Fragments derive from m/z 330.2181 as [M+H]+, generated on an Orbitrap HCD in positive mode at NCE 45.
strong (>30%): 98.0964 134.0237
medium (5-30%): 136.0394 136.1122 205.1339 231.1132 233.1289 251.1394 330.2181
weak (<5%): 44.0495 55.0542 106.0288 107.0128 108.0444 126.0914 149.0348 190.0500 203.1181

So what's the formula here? C19H27N3O2
Give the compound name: 1-[5-(azepane-1-carbonyl)pyridine-3-carbonyl]azepane
What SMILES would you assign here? O=C(c1cncc(C(=O)N2CCCCCC2)c1)N1CCCCCC1
